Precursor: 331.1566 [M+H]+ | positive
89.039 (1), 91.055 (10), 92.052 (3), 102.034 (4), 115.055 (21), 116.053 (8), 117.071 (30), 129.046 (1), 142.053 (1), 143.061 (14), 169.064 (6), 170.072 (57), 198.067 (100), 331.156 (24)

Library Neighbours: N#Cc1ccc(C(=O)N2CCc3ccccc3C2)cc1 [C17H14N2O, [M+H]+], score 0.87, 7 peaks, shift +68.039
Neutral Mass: 330.1481
Candidate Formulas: C8H21F2N8O2P (0.0 ppm), C10H19FN10S (-1.7 ppm), C20H18N4O (+3.8 ppm); 49 CHNOPSFCl formulas within 10 ppm
Formula: C20H18N4O
Diagnostic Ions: 91.055 = benzyl/tropylium
Smiles: O=C(NCC1Cc2ccccc21)c1cccc(Nc2cnccn2)c1
Instrument: Bruker timsTOF Pro 2
Collision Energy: 20/40/60 eV combined
